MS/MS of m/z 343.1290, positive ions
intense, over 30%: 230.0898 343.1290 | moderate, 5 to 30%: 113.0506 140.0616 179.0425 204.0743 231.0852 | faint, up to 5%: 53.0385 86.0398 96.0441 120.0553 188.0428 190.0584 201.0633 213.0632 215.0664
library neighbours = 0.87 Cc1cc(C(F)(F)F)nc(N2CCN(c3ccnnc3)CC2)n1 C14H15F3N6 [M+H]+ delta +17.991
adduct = [M+H]+
formula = C14H14F4N6
precursor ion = C14H15F4N6+
fragments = 231.0852 C9H10F3N4+; 230.0898 C10H11F3N3+; 204.0743 C8H9F3N3+; 140.0616 C6H7FN3+
smiles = Cc1cc(C(F)(F)F)nc(N2CCN(c3ncncc3F)CC2)n1
instrument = Orbitrap ID-X
collision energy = merged NCE 20/45/60
